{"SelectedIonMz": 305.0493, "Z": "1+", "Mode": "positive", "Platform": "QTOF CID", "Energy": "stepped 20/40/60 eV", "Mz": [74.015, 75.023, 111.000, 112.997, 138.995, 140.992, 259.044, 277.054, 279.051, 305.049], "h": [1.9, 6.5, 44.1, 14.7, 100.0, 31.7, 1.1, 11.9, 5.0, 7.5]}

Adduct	[M+H]+
Candidate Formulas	C15H10ClFN2O2 (+1.8 ppm), C10H10ClF5N2O (+6.1 ppm), C11H14FN2O3PS (-8.7 ppm); 70 CHNOPSFCl formulas within 10 ppm
Formula	C15H10ClFN2O2
Precursor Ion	C15H11ClFN2O2+
Fragments	277.054 C14H11ClFN2O+, 138.995 C7H4ClO+, 111.000 C6H4Cl+, 75.023 C6H3+
Smiles	O=C1CN(C(=O)c2ccc(Cl)cc2)c2cccc(F)c2N1
Name	4-(4-chlorobenzoyl)-8-fluoro-1,2,3,4-tetrahydroquinoxalin-2-one
